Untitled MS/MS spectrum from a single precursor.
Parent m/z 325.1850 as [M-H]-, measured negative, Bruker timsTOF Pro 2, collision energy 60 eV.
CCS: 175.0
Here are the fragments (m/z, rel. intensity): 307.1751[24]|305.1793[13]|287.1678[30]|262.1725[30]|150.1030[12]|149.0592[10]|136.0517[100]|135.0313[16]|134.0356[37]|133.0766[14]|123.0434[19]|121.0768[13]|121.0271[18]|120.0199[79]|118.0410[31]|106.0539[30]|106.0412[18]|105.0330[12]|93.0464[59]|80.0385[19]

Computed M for [M-H]-: 325.1850 + 1.0073 = 326.1923
Mass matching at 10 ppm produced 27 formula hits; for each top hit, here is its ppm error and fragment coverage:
C11H22N10O2 -1.4 ppm, 98%
C16H24F2N4O +1.4 ppm, 95%
C9H21F3N10 +6.1 ppm, 85%
C15H26N4O4 -9.6 ppm, 88%
C11H22N10O2 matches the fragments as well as C16H24F2N4O; still, the formula is C16H24F2N4O (+1.4 ppm, RDBE 6).
So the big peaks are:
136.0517 C6H6N3O-, loss of C10H17F2N
134.0356 C6H4N3O-, loss of C10H19F2N
120.0199 C5H2N3O-, loss of C11H21F2N
118.0410 C6H4N3-, loss of C10H19F2NO
106.0539 C6H6N2-, loss of C10H17F2N2O
Substructure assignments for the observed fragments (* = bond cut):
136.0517 *CC(*)c1[nH]ncc1C(N)=O
134.0356 *CC(*)c1[nH]ncc1C(N)=O
120.0199 *C(*)c1[nH]ncc1C(N)=O
The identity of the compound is NC(=O)c1cn[nH]c1C1CCCCN1CC1CCC(F)(F)CC1, formula C16H24F2N4O.
